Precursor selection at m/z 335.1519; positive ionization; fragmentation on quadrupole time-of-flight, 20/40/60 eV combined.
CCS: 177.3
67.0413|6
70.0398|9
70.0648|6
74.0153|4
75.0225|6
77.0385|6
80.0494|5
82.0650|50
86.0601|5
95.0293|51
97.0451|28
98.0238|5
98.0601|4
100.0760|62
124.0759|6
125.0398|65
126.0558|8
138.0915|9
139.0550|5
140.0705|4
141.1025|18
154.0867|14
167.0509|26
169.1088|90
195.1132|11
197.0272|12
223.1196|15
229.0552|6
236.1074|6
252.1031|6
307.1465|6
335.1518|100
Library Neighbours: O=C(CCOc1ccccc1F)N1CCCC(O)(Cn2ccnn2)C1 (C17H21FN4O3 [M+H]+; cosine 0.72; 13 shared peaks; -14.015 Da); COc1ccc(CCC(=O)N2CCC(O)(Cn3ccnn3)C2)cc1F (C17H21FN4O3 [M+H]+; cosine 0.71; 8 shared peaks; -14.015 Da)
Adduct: [M+H]+
Neutral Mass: 334.1441
Candidate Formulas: C8H21ClF2N8O2 (+0.7 ppm), C16H19FN4O3 (+1.5 ppm), C11H20ClFN8O (+4.1 ppm); 54 CHNOPSFCl formulas within 10 ppm
Formula: C16H19FN4O3
Diagnostic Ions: 70.0648 = pyrrolinium (proline/pyrrolidine immonium)
Smiles: O=C(CCOc1ccc(F)cc1)N1CCC(O)(Cn2ccnn2)C1
